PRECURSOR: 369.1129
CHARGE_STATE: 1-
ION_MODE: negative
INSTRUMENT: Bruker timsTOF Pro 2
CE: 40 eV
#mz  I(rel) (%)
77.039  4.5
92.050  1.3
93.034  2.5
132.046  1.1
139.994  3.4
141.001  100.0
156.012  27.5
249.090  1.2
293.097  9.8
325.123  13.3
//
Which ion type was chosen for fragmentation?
[M-H]-
What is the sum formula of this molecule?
C16H22N2O6S
Which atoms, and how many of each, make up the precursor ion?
C16H21N2O6S-
Structure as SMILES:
COCC1CCCN(C(=O)CNS(=O)(=O)c2ccc(C(=O)O)cc2)C1
Which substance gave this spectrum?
4-({2-[3-(methoxymethyl)piperidin-1-yl]-2-oxoethyl}sulfamoyl)benzoic acid
